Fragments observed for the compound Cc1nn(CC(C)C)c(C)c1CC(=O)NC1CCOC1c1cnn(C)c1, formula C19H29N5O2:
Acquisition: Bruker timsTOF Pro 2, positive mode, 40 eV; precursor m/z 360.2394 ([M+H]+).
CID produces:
193.134:9 168.114:44 165.139:100 151.087:6 150.103:16 138.104:12 137.072:8 109.077:78
Collision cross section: 191.0
